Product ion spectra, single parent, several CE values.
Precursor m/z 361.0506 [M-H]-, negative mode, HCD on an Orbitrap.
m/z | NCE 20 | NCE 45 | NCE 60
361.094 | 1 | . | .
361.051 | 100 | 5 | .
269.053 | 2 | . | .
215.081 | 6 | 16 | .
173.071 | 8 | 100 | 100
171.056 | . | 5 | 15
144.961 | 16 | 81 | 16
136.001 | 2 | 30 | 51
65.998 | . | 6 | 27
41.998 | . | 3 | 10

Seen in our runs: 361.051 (C18H15Cl2N2O2-) tops the low-energy scan, 173.071 (C10H9N2O-) tops the high-energy scan.
Fragments: 215.081 C12H11N2O2-; 173.071 C10H9N2O-; 171.056 C10H7N2O-; 144.961 C6H3Cl2-
Formula: C18H16Cl2N2O2
Smiles: CC(=O)N1CCCc2ccc(NC(=O)c3ccc(Cl)cc3Cl)cc21
